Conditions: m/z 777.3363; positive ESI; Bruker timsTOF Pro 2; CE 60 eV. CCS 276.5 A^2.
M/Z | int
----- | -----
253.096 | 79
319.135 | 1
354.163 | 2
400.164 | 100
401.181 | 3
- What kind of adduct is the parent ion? [2M+Na]+
- Neutral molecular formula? C22H23N3O3
- What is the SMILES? c1ccccc1CC(NC(=O)c1cccc(Cn2nc(C)cc2C)c1)C(=O)O
